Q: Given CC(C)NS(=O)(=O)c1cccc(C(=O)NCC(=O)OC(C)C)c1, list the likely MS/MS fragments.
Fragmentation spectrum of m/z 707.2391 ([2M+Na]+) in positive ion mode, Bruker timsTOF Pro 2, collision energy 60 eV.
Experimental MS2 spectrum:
{226.0543 : 100%, 165.0929 : 9%, 168.9954 : 7%, 287.0999 : 7%, 165.0891 : 7%}
CCS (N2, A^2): 252.6
